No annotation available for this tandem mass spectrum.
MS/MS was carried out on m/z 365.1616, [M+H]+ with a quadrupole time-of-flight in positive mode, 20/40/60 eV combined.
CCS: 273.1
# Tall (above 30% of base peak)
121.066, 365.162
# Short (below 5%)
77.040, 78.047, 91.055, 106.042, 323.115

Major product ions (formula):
121.066 C8H9O+; 91.055 C7H7+; 77.040 C6H5+
Product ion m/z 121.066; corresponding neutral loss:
C12H12N4O2
Candidate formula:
C20H20N4O3
What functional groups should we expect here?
methoxy; benzene ring; pyridine
Structure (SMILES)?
COc1ccc(CCc2nnc(-c3cnc4onc(C(C)C)c4c3)o2)cc1
